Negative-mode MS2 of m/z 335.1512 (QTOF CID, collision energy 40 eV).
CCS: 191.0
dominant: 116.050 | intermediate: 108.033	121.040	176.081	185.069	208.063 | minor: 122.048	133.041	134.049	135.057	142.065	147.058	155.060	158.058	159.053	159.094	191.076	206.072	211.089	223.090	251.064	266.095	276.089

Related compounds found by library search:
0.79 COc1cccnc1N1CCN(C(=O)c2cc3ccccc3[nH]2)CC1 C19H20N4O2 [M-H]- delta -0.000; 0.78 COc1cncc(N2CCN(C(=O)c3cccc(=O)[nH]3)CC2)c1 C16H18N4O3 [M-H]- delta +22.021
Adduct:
[M-H]-
Which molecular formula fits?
C19H20N4O2
Which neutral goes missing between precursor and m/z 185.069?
C8H10N2O
Which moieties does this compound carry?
amide; methoxy; benzene ring; pyridine; indole; piperazine
In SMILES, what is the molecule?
COc1ccc(N2CCN(C(=O)c3cc4ccccc4[nH]3)CC2)nc1
